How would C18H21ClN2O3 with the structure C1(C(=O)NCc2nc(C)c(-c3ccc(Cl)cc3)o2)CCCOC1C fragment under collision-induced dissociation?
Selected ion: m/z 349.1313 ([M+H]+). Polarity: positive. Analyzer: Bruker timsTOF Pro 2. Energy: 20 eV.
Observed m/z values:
m/z 349.132   1.00 (C18H22ClN2O3+); 206.037   0.72 (C11H9ClNO+); 223.064   0.30 (C11H12ClN2O+); 99.081   0.27 (C6H11O+); 127.076   0.15 (C7H11O2+); 137.015   0.04.
CCS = 188.3
